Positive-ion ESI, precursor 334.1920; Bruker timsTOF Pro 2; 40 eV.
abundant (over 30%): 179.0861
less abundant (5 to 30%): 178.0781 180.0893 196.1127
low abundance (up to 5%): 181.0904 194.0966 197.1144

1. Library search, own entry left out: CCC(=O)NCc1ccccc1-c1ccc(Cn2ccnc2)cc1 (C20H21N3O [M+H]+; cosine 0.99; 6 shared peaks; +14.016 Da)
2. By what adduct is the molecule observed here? [M+H]+
3. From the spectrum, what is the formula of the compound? C21H23N3O
4. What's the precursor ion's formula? C21H24N3O+
5. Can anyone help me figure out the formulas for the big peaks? 196.1127 C14H14N+, 179.0861 C14H11+, 178.0781 C14H10+
6. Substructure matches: amide; benzene ring; imidazole
7. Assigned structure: CC(C)C(=O)NCc1ccccc1-c1ccc(Cn2ccnc2)cc1
